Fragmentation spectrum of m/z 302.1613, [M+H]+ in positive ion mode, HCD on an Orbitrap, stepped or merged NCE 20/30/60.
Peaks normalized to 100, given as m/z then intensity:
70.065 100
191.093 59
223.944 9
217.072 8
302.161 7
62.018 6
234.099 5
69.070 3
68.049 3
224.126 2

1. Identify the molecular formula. C15H19N5O2
2. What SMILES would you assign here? C(#N)c1nccnc1OC1CCN(C(=O)NC2CCCC2)C1
